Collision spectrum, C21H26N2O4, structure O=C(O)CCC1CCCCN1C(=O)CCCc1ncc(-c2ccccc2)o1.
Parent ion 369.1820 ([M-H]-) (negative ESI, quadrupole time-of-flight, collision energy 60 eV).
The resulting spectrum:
[77.039=7 (C6H5-)|102.034=12|103.057=7|110.097=39 (C7H12N-)|134.062=3|136.076=6 (C8H10NO-)|138.093=33 (C8H12NO-)|144.045=15 (C9H6NO-)|154.087=2 (C8H12NO2-)|156.102=100 (C8H14NO2-)|158.060=15 (C10H8NO-)|164.015=7|167.001=6|183.069=7|185.068=8]
CCS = 202.4
